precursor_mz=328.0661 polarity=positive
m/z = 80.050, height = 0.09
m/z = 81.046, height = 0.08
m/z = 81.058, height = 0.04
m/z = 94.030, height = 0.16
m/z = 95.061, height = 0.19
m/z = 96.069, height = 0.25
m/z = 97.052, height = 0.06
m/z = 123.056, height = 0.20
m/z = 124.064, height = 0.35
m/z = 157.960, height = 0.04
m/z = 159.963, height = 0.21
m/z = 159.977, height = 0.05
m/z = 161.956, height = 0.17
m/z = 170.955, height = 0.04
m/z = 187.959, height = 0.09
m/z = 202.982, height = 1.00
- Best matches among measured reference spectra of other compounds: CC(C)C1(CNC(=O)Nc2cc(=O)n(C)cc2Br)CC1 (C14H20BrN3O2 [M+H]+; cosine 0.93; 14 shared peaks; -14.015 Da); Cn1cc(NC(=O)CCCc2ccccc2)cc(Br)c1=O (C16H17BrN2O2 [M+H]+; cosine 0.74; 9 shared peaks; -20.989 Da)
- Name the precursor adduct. [M+H]+
- what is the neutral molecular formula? C13H18BrN3O2
- Identify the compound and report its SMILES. CC(NC(=O)Nc1cc(=O)n(C)cc1Br)C1CCC1
- MS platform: Bruker timsTOF Pro 2
- Collision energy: 60 eV
- Collision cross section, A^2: 173.0
